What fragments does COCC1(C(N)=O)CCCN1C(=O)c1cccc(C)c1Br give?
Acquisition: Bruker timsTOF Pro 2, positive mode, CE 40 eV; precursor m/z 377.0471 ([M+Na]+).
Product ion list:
70.0662:17[C4H8N+] 82.0657:23[C5H8N+] 84.0811:16[C5H10N+] 96.0814:25[C6H10N+] 97.0891:40[C6H11N+] 98.0966:34[C6H12N+] 110.0969:13[C7H12N+] 111.1046:12 112.0763:100[C6H10NO+] 126.0921:25[C7H12NO+] 127.0995:80[C7H13NO+] 139.0994:39 220.9189:80 263.9609:36 346.0043:34[C14H14BrNNaO3+] 377.0457:22[C15H19BrN2NaO3+]
Collision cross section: 176.5
